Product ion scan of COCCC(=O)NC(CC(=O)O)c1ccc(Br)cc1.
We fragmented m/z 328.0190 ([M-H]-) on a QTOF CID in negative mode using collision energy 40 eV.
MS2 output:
102.0575 : 1000 C4H8NO2-
78.9199 : 369 Br-
241.9860 : 179 C9H9BrNO2-
180.9677 : 95 C8H6Br-
180.9711 : 40
CCS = 171.8
